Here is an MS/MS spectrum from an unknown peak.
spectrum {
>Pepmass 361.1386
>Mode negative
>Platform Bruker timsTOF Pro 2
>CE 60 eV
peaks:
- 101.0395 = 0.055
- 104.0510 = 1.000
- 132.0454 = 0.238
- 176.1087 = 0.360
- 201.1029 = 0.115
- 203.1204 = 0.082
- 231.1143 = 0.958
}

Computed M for [M+HCOO]-: 361.1386 - 44.9982 = 316.1404
Formula: C15H19F3N2O2, +1.7 ppm, RDBE 6 (one of 42 candidates at 10 ppm).
Subformula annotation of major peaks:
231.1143 C13H15N2O2-, loss of C3H5F3O2
201.1029 C12H13N2O-, loss of C4H7F3O3
132.0454 C8H6NO-, loss of C8H14F3NO3
104.0510 C7H6N-, loss of C9H14F3NO4
101.0395 C8H5-, loss of C8H15F3N2O4
These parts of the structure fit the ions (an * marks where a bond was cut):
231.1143 *C(=O)NCc1cccc(C(=O)NC(C)CC)c1
104.0510 *NCc1cccc(*)c1
Match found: C15H19F3N2O2 / CCC(C)NC(=O)c1cccc(CNC(=O)CC(F)(F)F)c1
